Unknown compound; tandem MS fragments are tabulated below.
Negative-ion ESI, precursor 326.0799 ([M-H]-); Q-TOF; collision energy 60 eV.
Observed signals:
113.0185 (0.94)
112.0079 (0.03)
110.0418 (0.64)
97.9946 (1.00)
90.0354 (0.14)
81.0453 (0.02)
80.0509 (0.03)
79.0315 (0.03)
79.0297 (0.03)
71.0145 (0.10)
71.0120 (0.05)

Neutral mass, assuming [M-H]-: 326.0799 + 1.0073 = 327.0872 Da.
Mass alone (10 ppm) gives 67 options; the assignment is C11H16F3N3O3S, error +2.2 ppm, RDBE 4.
Which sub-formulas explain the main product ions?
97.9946 C3H2N2S-, loss of C8H13F3NO3
80.0509 C5H6N-, loss of C6H9F3N2O3S
71.0145 C3H3O2-, loss of C8H12F3N3OS
71.0120 CH2F3-, loss of C10H13N3O3S
Structure: Cc1csc(NC(=O)N(CCC(F)(F)F)CC(O)CO)n1 (C11H16F3N3O3S).
